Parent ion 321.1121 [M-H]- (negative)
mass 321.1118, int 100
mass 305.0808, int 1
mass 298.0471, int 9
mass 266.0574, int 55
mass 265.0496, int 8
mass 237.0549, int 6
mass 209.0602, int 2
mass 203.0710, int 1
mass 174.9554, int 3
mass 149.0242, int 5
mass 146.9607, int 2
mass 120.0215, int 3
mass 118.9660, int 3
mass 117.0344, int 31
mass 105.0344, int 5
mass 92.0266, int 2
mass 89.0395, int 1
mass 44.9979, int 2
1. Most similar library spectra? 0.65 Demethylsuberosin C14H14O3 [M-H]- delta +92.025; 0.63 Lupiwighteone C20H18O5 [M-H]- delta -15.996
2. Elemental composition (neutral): C20H18O4
3. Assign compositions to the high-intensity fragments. 266.0574 C16H10O4-; 265.0496 C16H9O4-; 117.0344 C8H5O-
4. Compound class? Flavonoids / Flavones
5. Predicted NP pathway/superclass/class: Shikimates and Phenylpropanoids; Flavonoids; Flavones
6. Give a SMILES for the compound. CC(C)=CCc1cc2c(=O)cc(-c3ccc(O)cc3)oc2cc1O
7. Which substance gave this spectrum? Licoflavone A
8. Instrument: Orbitrap ID-X, MSn scans merged into one pseudo-MS2
9. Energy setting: stepped or merged NCE 20/40/45/60
